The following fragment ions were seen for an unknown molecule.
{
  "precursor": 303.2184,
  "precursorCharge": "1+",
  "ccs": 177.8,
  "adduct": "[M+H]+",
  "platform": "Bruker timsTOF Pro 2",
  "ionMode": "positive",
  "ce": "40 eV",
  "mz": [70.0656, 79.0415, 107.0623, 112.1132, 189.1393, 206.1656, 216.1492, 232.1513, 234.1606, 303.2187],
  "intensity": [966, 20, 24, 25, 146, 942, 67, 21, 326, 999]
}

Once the [M+H]+ adduct is accounted for, M = 303.2184 - 1.0073 = 302.2111 Da.
Of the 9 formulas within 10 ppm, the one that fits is C17H26N4O (+1.5 ppm, RDBE 7).
Diagnostic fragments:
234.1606 C13H20N3O+, loss of C4H7N
216.1492 C13H18N3+, loss of C4H9NO
206.1656 C12H20N3+, loss of C5H7NO
189.1393 C12H17N2+, loss of C5H10N2O
70.0656 C4H8N+, loss of C13H19N3O; pyrrolinium (proline/pyrrolidine immonium)
Substructures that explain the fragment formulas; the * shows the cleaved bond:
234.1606 *C(=O)NCCC1CCN(c2ccncc2)CC1
206.1656 *NCCC1CCN(c2ccncc2)CC1
189.1393 *CCC1CCN(c2ccncc2)CC1
70.0656 *C1CCCN1
What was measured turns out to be C1CN(c2ccncc2)CCC1CCNC(=O)C1CCCN1, i.e. C17H26N4O.
Be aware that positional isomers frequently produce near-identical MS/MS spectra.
